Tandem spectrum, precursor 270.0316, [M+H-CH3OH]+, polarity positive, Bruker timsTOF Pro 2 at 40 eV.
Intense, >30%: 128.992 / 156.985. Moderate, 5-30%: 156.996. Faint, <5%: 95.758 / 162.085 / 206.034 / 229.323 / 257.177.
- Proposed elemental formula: C13H13ClFNO4
- What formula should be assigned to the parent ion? C12H10ClFNO3+
- Assigned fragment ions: 156.985 C7H3ClFO+; 128.992 C6H3ClF+
- What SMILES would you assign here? COC(=O)C1(NC(=O)c2cccc(Cl)c2F)CC(O)C1
